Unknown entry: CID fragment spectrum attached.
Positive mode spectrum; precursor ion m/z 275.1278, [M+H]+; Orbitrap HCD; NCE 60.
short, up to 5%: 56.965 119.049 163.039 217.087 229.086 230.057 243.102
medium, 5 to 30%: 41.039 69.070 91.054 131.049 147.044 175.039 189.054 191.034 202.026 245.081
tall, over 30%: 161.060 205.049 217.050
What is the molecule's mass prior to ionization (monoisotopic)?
274.1205
Annotated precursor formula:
C16H19O4+
Assign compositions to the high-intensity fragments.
245.081 C14H13O4+, 217.050 C12H9O4+, 205.049 C11H9O4+, 191.034 C10H7O4+, 189.054 C11H9O3+, 175.039 C10H7O3+, 161.060 C10H9O2+, 69.070 C5H9+
Fragment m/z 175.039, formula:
C10H7O3+
To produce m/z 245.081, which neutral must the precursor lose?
C2H6
Substructure-indicative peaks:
69.070 = prenyl cation
Candidate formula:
C16H18O4
Sum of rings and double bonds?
8
What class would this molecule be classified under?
Phenylpropanoids and polyketides > Coumarins and derivatives
NP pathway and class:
Shikimates and Phenylpropanoids / Coumarins / Simple coumarins
Predicted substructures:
methoxy; benzene ring; prenyl
Identify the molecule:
Toddaculin
Top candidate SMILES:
COc1cc2oc(=O)ccc2c(OC)c1CC=C(C)C
